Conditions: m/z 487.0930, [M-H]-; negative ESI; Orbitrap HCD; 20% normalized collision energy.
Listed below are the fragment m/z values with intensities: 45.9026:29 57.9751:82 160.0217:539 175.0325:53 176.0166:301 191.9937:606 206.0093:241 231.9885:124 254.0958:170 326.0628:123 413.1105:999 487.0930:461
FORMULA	C22H24N4O3S3
SMILES	CS(=O)(=O)N1CCN(c2ccccc2NC(=O)CSc2nc(-c3ccccc3)cs2)CC1
